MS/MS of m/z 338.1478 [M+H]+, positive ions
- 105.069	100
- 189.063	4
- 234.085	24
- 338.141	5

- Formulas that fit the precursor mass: C17H18F3N3O (+1.0 ppm), C11H20FN5O6 (+2.3 ppm), C13H20N7O2P (-3.2 ppm); 24 CHNOPSFCl formulas within 5 ppm
- Based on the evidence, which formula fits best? C17H18F3N3O
- Formula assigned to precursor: C17H19F3N3O+
- Assign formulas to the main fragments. 234.085 C9H11F3N3O+; 189.063 C8H8F3N2+; 105.069 C8H9+
- Resolved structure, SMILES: CC(NC(=O)Cn1nc(C(F)(F)F)cc1C1CC1)c1ccccc1
- Which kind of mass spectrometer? Orbitrap ID-X
- Collision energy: 20% (normalized)
